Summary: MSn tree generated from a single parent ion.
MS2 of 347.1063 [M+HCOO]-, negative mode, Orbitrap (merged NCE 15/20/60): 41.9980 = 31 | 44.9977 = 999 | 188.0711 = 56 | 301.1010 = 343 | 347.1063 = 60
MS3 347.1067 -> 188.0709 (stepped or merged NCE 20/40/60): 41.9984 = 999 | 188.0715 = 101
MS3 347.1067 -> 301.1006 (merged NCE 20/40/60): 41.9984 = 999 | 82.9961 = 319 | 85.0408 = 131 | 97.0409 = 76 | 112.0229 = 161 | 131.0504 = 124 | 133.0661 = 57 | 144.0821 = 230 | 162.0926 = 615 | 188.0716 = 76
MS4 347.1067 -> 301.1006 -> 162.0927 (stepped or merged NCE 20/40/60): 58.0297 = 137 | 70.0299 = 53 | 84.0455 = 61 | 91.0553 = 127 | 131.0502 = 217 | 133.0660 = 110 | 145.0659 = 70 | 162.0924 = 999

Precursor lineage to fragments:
C17H19N2O4S- -(C6H9NO2S)-> C11H10NO2-
C17H19N2O4S- -(CH2O2)-> C16H17N2O2S- -(C6H5NOS)-> C10H12NO-
Deduce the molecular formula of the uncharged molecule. C16H18N2O2S. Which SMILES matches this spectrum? O=C(NCc1cccs1)NCC1(O)CCc2ccccc21.
